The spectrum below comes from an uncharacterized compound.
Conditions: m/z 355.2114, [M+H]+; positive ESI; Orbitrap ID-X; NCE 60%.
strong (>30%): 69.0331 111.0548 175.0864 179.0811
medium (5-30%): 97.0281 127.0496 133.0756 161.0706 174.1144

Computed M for [M+H]+: 355.2114 - 1.0073 = 354.2041
Neutral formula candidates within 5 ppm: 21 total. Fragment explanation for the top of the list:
C13H23FN10O +0.3 ppm, 65%
C20H26N4O2 -4.1 ppm, 100%
C11H28FN8O2P -4.4 ppm, 70%
C12H28ClFN8O -4.9 ppm, 47%
Consensus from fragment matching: C20H26N4O2 (-4.1 ppm error, RDBE 10).
Observed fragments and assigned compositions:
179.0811 C9H11N2O2+, loss of C11H16N2
175.0864 C10H11N2O+, loss of C10H16N2O
161.0706 C9H9N2O+, loss of C11H18N2O
133.0756 C8H9N2+, loss of C12H18N2O2
111.0548 C5H7N2O+, loss of C15H20N2O
97.0281 C5H5O2+, loss of C15H22N4
69.0331 C4H5O+, loss of C16H22N4O
Answer: C20H26N4O2, Cn1ccnc1C1OCCC1C(=O)N1CCCN(c2ccccc2)CC1
